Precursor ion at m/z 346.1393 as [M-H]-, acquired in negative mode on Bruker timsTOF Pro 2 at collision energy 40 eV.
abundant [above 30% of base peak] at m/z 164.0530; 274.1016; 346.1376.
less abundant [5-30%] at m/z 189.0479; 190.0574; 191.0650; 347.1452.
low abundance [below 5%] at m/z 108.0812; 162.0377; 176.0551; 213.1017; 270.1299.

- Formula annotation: C18H22FN3OS
- Moieties: amide; tertiary amine; nitrile; thiophene
- Deduced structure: s1c2c(c(C#N)c1NC(=O)CCN1CCC=C(F)C1)CCCCC2
